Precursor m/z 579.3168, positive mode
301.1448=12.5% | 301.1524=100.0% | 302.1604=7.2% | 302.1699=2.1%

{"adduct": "[2M+Na]+", "formula": "C15H22N2O3", "fragments": "301.1524 C15H22N2NaO3+", "instrument": "Bruker timsTOF Pro 2", "collision_energy": "40 eV", "ccs": "234.0"}
